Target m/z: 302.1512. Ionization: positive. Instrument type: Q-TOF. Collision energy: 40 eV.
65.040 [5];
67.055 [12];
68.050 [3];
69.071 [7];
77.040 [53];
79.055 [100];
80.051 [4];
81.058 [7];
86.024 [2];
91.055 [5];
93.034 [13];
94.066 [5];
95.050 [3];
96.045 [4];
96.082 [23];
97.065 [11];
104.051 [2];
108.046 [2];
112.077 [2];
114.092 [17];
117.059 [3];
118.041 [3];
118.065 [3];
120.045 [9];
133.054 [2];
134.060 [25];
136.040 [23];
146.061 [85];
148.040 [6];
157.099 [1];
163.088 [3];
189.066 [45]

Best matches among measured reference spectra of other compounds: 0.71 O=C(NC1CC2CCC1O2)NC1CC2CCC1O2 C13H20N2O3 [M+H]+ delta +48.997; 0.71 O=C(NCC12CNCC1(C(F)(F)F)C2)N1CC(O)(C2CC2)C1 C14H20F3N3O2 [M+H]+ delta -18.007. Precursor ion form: [M+H]+. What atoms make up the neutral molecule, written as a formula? C16H19N3O3. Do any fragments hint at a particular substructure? 77.040 = phenyl. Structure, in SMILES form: O=C(NCCc1noc2ccccc12)N1CC2C(CO)C2C1.
